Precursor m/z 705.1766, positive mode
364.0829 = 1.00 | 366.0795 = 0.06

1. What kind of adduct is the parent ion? [2M+Na]+
2. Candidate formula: C18H16ClN3O2
3. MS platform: Bruker timsTOF Pro 2
4. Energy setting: 20 eV
5. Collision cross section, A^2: 248.9
